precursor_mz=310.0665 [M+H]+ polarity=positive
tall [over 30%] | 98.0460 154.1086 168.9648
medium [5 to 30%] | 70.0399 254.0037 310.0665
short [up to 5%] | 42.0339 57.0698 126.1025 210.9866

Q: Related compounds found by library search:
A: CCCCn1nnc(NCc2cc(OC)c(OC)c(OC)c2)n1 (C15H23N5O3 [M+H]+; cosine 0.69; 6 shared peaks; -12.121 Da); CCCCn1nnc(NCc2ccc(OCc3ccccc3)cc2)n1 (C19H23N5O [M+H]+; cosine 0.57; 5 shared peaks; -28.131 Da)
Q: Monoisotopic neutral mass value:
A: 309.0589
Q: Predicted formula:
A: C12H16BrN5
Q: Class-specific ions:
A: 57.0698 = butyl cation
Q: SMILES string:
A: CCCCn1nnc(NCc2ccc(Br)cc2)n1
Q: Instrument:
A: Orbitrap ID-X
Q: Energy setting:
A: NCE 30%
